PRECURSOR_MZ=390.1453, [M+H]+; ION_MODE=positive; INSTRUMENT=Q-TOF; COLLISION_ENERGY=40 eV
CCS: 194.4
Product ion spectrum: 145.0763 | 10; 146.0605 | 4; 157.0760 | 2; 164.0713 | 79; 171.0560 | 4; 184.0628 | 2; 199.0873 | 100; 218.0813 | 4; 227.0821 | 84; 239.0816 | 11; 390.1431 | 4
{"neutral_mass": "389.1376", "formula": "C22H19N3O4", "groups": "amide, lactam, benzene ring, pyridine", "smiles": "O=C(Nc1cccc2ncccc12)C1CC(=O)N(c2ccc3c(c2)OCCO3)C1"}
